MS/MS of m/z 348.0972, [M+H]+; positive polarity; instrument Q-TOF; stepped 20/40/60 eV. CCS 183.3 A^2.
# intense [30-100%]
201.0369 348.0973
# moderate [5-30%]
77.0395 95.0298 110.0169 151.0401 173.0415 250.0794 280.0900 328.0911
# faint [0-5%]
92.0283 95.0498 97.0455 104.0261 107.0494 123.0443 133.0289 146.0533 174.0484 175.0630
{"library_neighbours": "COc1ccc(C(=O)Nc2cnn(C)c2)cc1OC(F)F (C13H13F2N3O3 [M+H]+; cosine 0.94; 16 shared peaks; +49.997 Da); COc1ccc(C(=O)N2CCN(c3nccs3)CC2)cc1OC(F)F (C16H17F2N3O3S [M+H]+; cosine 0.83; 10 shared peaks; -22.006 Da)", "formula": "C14H13F4N3O3", "fragments": "328.0911 C14H13F3N3O3+; 201.0369 C9H7F2O3+; 151.0401 C8H7O3+; 123.0443 C7H7O2+", "neutral_losses": "FH (hydrogen fluoride) to 328.0911", "smiles": "COc1ccc(C(=O)Nc2cnn(CC(F)F)c2)cc1OC(F)F"}
